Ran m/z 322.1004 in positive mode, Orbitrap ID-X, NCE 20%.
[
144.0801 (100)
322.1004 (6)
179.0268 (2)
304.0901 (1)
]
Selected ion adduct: [M+H]+
Neutral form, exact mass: 321.0936
Best-fit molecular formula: C18H15N3OS
Q: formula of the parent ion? C18H16N3OS+
functional_groups: amide, benzene ring, indole, thiazole
Q: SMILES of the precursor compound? O=C(NCCc1c[nH]c2ccccc12)c1nc2ccccc2s1
What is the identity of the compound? N-[2-(1H-indol-3-yl)ethyl]-1,3-benzothiazole-2-carboxamide
